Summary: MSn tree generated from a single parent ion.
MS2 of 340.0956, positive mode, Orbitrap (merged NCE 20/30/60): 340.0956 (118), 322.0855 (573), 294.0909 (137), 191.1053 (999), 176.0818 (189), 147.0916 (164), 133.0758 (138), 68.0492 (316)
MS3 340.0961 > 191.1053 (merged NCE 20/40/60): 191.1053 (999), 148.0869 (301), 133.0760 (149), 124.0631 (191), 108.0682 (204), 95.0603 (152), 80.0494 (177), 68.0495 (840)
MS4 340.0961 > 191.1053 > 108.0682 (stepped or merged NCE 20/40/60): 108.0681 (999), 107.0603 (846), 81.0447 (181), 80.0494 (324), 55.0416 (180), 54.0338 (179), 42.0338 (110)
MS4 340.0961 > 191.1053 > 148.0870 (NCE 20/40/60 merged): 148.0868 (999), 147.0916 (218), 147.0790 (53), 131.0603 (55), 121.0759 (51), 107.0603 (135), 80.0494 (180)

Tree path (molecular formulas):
C14H18N3O5S+ -(C4H5O4S)-> C10H13N3O+ -(C4H5NO)-> C6H8N2+
C14H18N3O5S+ -(C4H5O4S)-> C10H13N3O+ -(C2H3O)-> C8H10N3+
Adduct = [M+H]+
Formula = C14H17N3O5S
Smiles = Cn1cc(C(=O)O)c(C2CCCN(S(=O)(=O)c3ccoc3)C2)n1
